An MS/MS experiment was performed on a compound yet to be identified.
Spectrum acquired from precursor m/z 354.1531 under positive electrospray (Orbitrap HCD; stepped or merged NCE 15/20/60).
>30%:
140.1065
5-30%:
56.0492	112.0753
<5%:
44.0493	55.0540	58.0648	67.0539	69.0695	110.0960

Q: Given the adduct [M+H]+, what is the neutral mass? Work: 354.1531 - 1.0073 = 353.1458 Da.
Elemental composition C16H18F3N5O (-1.5 ppm, RDBE 9), picked from 28 formulas within 5 ppm.
Fragment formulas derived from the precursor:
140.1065 C8H14NO+, loss of C8H5F3N4
112.0753 C6H10NO+, loss of C10H9F3N4
110.0960 C7H12N+, loss of C9H7F3N4O
56.0492 C3H6N+, loss of C13H13F3N4O
Which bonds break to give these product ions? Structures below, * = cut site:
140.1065 *CN1CCOC2(CCC2)C1
Conclusion: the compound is FC(F)(F)c1ccc(-n2nnnc2CN2CCOC3(CCC3)C2)cc1, formula C16H18F3N5O.
